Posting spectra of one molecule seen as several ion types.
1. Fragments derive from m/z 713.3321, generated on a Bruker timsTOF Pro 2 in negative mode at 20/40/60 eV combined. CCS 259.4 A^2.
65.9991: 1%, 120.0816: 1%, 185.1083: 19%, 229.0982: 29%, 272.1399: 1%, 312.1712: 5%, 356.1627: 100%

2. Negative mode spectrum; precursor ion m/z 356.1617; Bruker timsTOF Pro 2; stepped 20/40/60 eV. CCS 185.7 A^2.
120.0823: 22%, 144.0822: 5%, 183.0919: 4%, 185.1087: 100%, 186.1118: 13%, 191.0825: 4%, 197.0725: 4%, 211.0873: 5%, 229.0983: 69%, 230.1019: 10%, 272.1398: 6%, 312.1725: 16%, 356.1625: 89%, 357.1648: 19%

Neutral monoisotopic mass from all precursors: 357.1697 from 713.3321 as [2M-H]-; 357.1690 from 356.1617 as [M-H]-.
{"formula": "C19H23N3O4", "fragments": "from the [M-H]- precursor, 312.1725 C18H22N3O2-, 272.1398 C15H18N3O2-, 211.0873 C13H11N2O-, 185.1087 C12H13N2-, 183.0919 C12H11N2-", "smiles": "Cc1ccc(C)c(-n2ncc(C(=O)N3CCOC(CC(=O)O)C3)c2C)c1"}
